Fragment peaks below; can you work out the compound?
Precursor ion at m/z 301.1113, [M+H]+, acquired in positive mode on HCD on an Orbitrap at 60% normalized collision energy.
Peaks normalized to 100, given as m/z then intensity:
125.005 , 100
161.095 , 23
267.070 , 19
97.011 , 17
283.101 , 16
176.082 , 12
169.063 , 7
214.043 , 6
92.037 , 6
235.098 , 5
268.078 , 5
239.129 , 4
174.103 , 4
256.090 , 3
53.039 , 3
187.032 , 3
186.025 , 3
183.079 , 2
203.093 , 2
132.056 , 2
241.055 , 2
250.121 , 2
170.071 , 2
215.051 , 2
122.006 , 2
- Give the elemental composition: C15H16N4OS
- Enter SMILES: Cc1ccsc1C(=O)Nc1cccn2nc(C(C)C)nc12
- Known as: 3-METHYL-N-[2-(PROPAN-2-YL)-[1,2,4]TRIAZOLO[1,5-A]PYRIDIN-8-YL]THIOPHENE-2-CARBOXAMIDE
